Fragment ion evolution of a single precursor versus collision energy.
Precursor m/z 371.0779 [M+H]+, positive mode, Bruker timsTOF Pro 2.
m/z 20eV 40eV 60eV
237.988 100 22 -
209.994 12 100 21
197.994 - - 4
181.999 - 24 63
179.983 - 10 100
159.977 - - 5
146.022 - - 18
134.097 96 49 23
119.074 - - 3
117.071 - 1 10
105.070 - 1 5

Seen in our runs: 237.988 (C8H4ClF3NO2+) tops the low-energy scan, 179.983 (C6H2ClF3N+) tops the high-energy scan.
fragments	237.988 C8H4ClF3NO2+, 209.994 C7H4ClF3NO+, 181.999 C6H4ClF3N+, 179.983 C6H2ClF3N+, 146.022 C6H3F3N+, 134.097 C9H12N+
formula	C17H14ClF3N2O2
smiles	O=C(Cn1cc(C(F)(F)F)cc(Cl)c1=O)N1CCc2ccccc2C1
